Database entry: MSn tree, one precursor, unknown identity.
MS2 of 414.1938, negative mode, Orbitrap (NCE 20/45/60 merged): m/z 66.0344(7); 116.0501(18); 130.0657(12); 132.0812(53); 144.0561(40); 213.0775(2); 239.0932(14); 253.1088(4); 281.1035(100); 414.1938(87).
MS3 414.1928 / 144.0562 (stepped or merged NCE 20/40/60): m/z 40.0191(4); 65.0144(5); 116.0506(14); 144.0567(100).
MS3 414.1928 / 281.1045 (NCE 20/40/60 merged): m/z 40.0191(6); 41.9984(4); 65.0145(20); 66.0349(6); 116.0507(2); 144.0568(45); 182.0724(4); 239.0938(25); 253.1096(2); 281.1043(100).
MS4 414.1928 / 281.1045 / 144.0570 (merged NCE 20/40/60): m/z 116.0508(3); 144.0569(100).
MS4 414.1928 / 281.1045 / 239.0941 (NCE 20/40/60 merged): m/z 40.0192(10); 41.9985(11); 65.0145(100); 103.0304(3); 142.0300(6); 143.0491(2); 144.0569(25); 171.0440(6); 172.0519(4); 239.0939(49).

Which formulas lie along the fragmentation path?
C24H24N5O2-, minus C16H18N2O2 gives C8H6N3-
C24H24N5O2-, minus C9H11N gives C15H13N4O2-, minus C7H7NO2 gives C8H6N3-
C24H24N5O2-, minus C9H11N gives C15H13N4O2-, minus C2H2O gives C13H11N4O-
Ion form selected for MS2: [M-H]-. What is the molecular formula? C24H25N5O2. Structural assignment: CC1Cc2ccccc2N1C(=O)C1CCN(C(=O)c2cc(-c3ccncc3)n[nH]2)CC1. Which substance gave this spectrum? 2-METHYL-1-{1-[5-(PYRIDIN-4-YL)-1H-PYRAZOLE-3-CARBONYL]PIPERIDINE-4-CARBONYL}-2,3-DIHYDRO-1H-INDOLE.
